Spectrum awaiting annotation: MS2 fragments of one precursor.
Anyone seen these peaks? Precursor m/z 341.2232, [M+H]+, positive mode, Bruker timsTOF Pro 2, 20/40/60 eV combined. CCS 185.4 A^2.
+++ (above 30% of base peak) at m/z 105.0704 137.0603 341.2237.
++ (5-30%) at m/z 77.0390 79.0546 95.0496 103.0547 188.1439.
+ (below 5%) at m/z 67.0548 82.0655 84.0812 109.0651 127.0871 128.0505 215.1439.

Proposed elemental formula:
C21H28N2O2
Functional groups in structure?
amide; tertiary amine; benzene ring; piperidine; furan
Give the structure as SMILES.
c1(C)ccccc1CN1CCC(NC(=O)c2c(C)oc(C)c2C)CC1
